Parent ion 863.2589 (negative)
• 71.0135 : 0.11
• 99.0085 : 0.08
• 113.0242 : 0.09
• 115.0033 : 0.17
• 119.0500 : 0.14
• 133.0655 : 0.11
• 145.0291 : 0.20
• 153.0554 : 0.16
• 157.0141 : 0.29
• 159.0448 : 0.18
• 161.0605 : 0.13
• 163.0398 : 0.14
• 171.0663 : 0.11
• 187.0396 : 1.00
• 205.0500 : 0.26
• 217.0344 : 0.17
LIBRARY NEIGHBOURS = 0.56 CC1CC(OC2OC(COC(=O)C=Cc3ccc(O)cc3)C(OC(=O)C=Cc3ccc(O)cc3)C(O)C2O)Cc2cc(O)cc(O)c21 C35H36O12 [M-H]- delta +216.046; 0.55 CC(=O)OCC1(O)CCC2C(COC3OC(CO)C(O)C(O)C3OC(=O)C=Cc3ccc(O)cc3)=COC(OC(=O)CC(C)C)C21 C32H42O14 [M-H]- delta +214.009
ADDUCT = [M-H]-
NEUTRAL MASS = 864.2688
FORMULA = C40H48O21
CLASS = Organic acids and derivatives > Carboxylic acids and derivatives > Pentacarboxylic acids and derivatives
SMILES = CC(C)CC1(C(=O)OCc2ccc(OC3OC(CO)C(O)C(O)C3O)cc2)CC(=O)OC(C(=O)O)CC(=O)OCC2OC(O1)C(OC(=O)C=Cc1ccc(O)cc1)C(O)C2O
INSTRUMENT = Orbitrap ID-X
COLLISION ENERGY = stepped or merged NCE 20/30/60
